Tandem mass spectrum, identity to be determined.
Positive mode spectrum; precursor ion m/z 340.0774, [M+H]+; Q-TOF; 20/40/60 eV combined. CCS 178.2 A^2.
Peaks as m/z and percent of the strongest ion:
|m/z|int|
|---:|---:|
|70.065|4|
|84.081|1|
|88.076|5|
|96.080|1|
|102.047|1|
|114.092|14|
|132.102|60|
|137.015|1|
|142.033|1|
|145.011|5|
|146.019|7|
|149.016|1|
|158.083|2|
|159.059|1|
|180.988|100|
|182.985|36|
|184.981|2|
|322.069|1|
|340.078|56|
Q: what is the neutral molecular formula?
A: C16H18ClNO3S
Q: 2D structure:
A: CC1COC(CO)CN1C(=O)Cc1csc2ccc(Cl)cc12
Q: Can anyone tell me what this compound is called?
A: 2-(5-chloro-1-benzothiophen-3-yl)-1-[2-(hydroxymethyl)-5-methylmorpholin-4-yl]ethan-1-one
